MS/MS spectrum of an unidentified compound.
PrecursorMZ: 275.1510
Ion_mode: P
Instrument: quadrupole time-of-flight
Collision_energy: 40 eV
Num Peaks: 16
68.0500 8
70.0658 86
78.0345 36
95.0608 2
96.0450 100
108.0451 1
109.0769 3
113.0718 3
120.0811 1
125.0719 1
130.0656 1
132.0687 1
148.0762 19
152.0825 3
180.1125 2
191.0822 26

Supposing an [M+H]+ ion, M works out to 275.1510 - 1.0073 = 274.1437 Da.
13 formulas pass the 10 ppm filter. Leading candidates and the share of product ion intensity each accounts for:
C11H19FN4O3 -1.4 ppm, 84%
C14H18N4O2 +2.7 ppm, 100%
C9H19ClN8 +5.8 ppm, 93%
Note: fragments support C14H18N4O2 best. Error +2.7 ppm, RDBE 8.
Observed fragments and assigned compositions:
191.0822 C10H11N2O2+, loss of C4H8N2
148.0762 C9H10NO+, loss of C5H9N3O
109.0769 C6H9N2+, loss of C8H10N2O2
96.0450 C5H6NO+, loss of C9H13N3O
78.0345 C5H4N+, loss of C9H15N3O2
70.0658 C4H8N+, loss of C10H11N3O2; pyrrolinium (proline/pyrrolidine immonium)
68.0500 C4H6N+, loss of C10H13N3O2
Structure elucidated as CC(C#N)CNC(=O)N1CCC(Oc2ccccn2)C1; its formula is C14H18N4O2.
